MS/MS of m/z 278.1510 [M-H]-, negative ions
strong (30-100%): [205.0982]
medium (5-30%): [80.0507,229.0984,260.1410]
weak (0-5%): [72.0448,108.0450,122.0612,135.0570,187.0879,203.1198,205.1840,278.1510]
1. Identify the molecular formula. C14H21N3O3
2. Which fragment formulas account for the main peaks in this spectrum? 260.1410 C14H18N3O2-, 205.0982 C11H13N2O2-, 80.0507 C5H6N-
3. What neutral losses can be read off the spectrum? H2O (water) to 260.1410
4. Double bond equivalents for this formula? 6
5. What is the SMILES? C(=O)(c1[nH]ccc1C)N1CCCC(O)(CC(=O)NC)C1
6. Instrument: Bruker timsTOF Pro 2
7. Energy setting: stepped 20/40/60 eV
8. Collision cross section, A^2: 165.2
